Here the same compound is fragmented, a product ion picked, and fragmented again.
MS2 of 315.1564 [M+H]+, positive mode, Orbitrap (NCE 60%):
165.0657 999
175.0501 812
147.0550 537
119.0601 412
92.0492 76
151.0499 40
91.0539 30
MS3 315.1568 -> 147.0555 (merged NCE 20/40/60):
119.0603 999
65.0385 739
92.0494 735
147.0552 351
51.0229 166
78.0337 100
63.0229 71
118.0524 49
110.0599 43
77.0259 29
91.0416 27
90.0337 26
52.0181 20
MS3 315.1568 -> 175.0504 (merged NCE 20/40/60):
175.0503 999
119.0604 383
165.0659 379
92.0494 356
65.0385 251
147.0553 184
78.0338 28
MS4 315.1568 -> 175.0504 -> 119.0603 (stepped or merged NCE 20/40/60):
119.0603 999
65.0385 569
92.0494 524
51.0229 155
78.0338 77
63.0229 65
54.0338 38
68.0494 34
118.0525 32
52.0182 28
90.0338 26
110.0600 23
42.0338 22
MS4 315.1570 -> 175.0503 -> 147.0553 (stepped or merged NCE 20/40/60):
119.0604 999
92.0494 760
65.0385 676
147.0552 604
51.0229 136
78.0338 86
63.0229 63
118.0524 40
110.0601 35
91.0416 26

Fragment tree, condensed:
C15H19N6O2+ -(C7H12N4O)-> C8H7N2O+
C15H19N6O2+ -(C6H12N4)-> C9H7N2O2+ -(C2O2)-> C7H7N2+
C15H19N6O2+ -(C6H12N4)-> C9H7N2O2+ -(CO)-> C8H7N2O+
{"formula": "C15H18N6O2", "smiles": "CC(C)c1n[nH]c(CNC(=O)c2ccc3[nH]c(=O)n(C)c3c2)n1"}
